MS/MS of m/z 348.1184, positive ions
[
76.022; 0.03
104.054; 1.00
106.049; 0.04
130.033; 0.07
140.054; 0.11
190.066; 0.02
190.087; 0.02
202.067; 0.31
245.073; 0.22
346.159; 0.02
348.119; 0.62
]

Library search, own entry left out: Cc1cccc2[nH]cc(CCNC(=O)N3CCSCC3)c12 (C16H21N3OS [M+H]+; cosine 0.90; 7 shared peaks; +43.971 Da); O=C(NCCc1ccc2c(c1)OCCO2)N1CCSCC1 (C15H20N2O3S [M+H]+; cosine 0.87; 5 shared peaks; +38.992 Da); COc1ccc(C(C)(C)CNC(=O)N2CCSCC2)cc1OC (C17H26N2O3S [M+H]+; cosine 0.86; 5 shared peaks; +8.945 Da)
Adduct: [M+H]+
Enter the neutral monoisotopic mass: 347.1104
What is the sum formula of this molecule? C17H18FN3O2S
What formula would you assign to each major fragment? 245.073 C13H10FN2O2+; 202.067 C12H9FNO+; 104.054 C4H10NS+; 76.022 C2H6NS+
Give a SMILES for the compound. O=C(NCc1cccnc1Oc1cccc(F)c1)N1CCSCC1
Which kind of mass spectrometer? Bruker timsTOF Pro 2
Energy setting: 20 eV
CCS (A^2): 183.9
